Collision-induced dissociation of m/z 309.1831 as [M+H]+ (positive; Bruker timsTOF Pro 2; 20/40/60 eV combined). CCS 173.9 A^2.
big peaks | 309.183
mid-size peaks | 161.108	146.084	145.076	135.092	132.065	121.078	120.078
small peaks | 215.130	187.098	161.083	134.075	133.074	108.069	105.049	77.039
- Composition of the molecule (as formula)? C17H20N6
- Write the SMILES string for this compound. CCc1nc(C#N)cc(N2CCCC(c3ccnc(C)n3)C2)n1
